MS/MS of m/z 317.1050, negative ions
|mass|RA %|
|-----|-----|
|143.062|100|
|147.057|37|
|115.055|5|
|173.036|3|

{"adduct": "[M-H]-", "formula": "C18H14N4O2", "fragments": "147.057 C8H7N2O-; 143.062 C9H7N2-", "smiles": "O=C1NCc2ccc(NC(=O)c3c[nH]nc3-c3ccccc3)cc21", "instrument": "Bruker timsTOF Pro 2", "collision_energy": "40 eV", "ccs": "180.5"}
